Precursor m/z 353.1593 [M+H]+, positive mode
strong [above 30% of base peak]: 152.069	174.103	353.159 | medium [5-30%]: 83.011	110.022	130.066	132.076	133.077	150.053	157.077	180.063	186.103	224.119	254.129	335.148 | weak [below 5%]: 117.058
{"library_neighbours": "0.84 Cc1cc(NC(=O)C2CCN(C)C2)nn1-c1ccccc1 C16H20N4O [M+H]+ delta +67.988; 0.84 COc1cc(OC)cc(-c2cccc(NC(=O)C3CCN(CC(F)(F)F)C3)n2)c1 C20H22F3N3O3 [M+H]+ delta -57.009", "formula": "C17H19F3N4O", "smiles": "Cc1cc(NC(=O)C2CCN(CC(F)(F)F)C2)nn1-c1ccccc1", "instrument": "Bruker timsTOF Pro 2", "collision_energy": "stepped 20/40/60 eV", "ccs": "180.5"}
